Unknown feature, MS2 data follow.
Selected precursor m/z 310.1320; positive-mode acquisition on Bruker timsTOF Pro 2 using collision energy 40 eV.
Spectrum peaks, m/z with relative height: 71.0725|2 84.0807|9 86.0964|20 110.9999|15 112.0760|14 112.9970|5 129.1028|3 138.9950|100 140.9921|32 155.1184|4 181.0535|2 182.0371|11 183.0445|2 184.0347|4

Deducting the [M+NH4]+ adduct from the precursor gives 310.1320 - 18.0338 = 292.0982 Da.
42 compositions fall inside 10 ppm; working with C15H17ClN2O2 (+1.1 ppm; RDBE 8).
Given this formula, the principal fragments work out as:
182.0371 C9H9ClNO+, loss of C6H12N2O
138.9950 C7H4ClO+, loss of C8H17N3O
112.0760 C6H10NO+, loss of C9H11ClN2O
110.9999 C6H4Cl+, loss of C9H17N3O2
86.0964 C5H12N+, loss of C10H9ClN2O2
84.0807 C5H10N+, loss of C10H11ClN2O2
Which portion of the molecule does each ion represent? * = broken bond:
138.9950 *COc1cc(Cl)ccc1*
112.0760 *NC(=O)C1(*)CCCC1
110.9999 *c1ccc(Cl)cc1*
Verdict: N-(4-chloro-2-ethoxyphenyl)-1-cyanocyclopentane-1-carboxamide, formula C15H17ClN2O2, SMILES CCOc1cc(Cl)ccc1NC(=O)C1(C#N)CCCC1.
